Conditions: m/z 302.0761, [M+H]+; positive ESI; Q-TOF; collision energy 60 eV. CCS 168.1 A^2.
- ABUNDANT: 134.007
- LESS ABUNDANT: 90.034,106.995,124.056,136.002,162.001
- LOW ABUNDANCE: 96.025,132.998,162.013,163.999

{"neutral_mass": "301.0685", "formula": "C15H12FN3OS", "precursor_ion": "C15H13FN3OS+", "smiles": "CC(NC(=O)c1ccc2ncsc2c1)c1ncccc1F"}
